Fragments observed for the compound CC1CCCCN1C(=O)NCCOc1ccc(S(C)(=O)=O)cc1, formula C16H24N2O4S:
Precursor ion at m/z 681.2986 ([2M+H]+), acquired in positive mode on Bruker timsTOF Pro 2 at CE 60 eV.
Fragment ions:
large, >30%	100.1130 [C6H14N+] / 126.0925 [C7H12NO+]
medium, 5-30%	83.0859 [C6H11+] / 98.0972 [C6H12N+] / 169.1351 [C9H17N2O+]
CCS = 242.1
